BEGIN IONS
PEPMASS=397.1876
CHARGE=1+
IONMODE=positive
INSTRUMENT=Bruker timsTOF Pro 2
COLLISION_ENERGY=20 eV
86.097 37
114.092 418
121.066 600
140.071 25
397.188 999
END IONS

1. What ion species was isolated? [M+H]+
2. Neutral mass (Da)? 396.1798
3. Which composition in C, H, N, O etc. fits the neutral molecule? C21H24N4O4
4. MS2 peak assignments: 121.066 C8H9O+, 114.092 C6H12NO+, 86.097 C5H12N+
5. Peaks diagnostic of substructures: 121.066 = methoxybenzyl
6. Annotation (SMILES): COc1ccc(COc2ccc(-c3noc(C4CN(C)CC(C)O4)n3)cn2)cc1
